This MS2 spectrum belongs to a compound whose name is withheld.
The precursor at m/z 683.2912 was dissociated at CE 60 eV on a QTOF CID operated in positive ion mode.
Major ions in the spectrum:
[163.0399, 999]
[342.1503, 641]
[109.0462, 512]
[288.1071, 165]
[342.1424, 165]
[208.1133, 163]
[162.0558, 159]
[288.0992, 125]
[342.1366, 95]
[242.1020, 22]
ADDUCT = [2M+H]+
PRECURSOR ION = C40H41F2N2O6+
FORMULA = C20H20FNO3
RDBE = 11
SMILES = O=C(O)Cc1cccc(C(=O)N(Cc2ccccc2F)C2CCC2)c1
